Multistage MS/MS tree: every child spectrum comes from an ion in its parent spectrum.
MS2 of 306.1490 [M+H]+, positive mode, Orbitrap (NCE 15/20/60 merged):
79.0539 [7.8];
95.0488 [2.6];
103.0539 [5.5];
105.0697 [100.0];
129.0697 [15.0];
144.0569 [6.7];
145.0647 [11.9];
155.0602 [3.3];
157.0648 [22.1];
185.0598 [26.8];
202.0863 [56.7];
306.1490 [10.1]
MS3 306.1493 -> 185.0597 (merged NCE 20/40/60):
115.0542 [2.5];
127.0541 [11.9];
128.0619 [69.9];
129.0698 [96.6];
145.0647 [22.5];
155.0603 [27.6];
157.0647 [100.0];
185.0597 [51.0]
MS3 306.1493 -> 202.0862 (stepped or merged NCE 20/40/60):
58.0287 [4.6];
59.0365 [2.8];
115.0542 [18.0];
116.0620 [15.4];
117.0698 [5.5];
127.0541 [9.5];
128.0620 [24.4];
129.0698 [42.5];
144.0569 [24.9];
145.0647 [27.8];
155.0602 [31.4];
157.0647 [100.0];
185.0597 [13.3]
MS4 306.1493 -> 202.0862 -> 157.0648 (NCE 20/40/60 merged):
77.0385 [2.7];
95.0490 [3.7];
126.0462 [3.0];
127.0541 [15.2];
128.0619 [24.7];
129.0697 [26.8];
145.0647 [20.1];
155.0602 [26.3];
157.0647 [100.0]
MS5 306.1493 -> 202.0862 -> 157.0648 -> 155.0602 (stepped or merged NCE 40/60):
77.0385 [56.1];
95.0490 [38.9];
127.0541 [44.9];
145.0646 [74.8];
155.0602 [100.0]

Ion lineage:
C20H20NO2+ -(C8H11N)-> C12H9O2+
C20H20NO2+ -(C8H8)-> C12H12NO2+ -(CH3NO)-> C11H9O+
Q: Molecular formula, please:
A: C20H19NO2
Q: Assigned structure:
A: CC(NC(=O)COc1cccc2ccccc12)c1ccccc1
